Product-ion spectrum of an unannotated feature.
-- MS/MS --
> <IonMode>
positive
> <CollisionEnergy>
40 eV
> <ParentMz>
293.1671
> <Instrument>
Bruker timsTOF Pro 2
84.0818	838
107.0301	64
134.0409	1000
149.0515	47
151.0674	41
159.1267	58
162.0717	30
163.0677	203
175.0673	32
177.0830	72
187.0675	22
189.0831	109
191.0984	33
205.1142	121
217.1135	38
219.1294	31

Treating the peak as [M+H]+ leaves a neutral of 293.1671 - 1.0073 = 292.1598 Da.
Of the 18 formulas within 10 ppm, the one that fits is C16H21FN2O2 (+3.8 ppm, RDBE 7).
Which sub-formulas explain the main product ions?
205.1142 C12H14FN2+, loss of C4H8O2
189.0831 C11H10FN2+, loss of C5H12O2
163.0677 C9H8FN2+, loss of C7H14O2
134.0409 C8H5FN+, loss of C8H17NO2
84.0818 C5H10N+, loss of C11H12FNO2
The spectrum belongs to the C16H21FN2O2 compound COCC1CN(Cc2cc(F)ccc2C#N)CC(C)(C)O1.
